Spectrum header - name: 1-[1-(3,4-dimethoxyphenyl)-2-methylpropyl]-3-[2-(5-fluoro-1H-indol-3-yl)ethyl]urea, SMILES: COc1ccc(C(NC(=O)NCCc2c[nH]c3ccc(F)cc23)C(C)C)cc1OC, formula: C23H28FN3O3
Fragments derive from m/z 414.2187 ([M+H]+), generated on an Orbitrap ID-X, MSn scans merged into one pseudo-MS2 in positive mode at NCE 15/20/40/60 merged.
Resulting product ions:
MINOR [<5%]:
108.0570; 165.0912
INTERMEDIATE [5-30%]:
55.0542 [C4H7+]; 72.0807 [C4H10N+]; 91.0542 [C7H7+]; 95.0491 [C6H7O+]; 107.0492 [C7H7O+]; 115.0542 [C9H7+]; 135.0441 [C8H7O2+]; 136.0520; 138.0676; 179.0980 [C10H12FN2+]; 276.1508 [C15H19FN3O+]
DOMINANT [>30%]:
151.0754 [C9H11O2+]; 162.0714 [C10H9FN+]; 193.1223 [C12H17O2+]
